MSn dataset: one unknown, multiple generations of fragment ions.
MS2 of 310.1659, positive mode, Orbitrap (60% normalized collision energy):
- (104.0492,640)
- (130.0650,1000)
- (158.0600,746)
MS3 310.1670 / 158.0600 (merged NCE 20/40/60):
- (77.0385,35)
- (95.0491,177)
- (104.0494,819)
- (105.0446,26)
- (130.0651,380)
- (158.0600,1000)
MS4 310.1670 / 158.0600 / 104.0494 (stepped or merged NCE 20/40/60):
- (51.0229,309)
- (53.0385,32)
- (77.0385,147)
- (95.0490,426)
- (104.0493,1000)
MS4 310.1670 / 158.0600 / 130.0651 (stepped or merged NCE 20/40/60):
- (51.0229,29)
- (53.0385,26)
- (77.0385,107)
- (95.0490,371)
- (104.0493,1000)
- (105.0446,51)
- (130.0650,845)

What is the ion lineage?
C17H20N5O+, minus C7H12N4 gives C10H8NO+, minus C3H2O gives C7H6N+
C17H20N5O+, minus C7H12N4 gives C10H8NO+, minus CO gives C9H8N+
1. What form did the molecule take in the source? [M+H]+
2. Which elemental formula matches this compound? C17H19N5O
3. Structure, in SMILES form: c1ccc(-c2ncc(CN3CCCC(n4cncn4)C3)o2)cc1
